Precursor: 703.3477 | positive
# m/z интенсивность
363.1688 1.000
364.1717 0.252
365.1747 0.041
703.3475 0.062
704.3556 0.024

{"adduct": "[2M+Na]+", "formula": "C20H24N2O3", "fragments": "363.1688 C20H24N2NaO3+", "instrument": "Bruker timsTOF Pro 2", "collision_energy": "20 eV", "ccs": "260.0"}
